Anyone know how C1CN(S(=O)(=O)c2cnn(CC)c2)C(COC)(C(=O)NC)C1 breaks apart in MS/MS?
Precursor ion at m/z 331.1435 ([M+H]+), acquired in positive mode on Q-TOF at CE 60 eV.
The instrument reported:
big peaks (30-100%) at m/z 82.065 [C5H8N+]	114.092 [C6H12NO+]	159.023.
mid-size peaks (5-30%) at m/z 80.050 [C5H6N+]	130.992 [C3H3N2O2S+]	95.061 [C5H7N2+]	67.029 [C3H3N2+]	98.060 [C5H8NO+]	111.056 [C5H7N2O+]	85.065 [C5H9O+]	67.042 [C4H5N+]	68.050 [C4H6N+]	86.060 [C4H8NO+]	108.069 [C6H8N2+]	70.065 [C4H8N+].
small peaks (0-5%) at m/z 114.996 [C3H3N2OS+]	83.024	84.081 [C5H10N+]	112.076 [C6H10NO+]	65.039 [C5H5+].
Collision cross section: 171.4
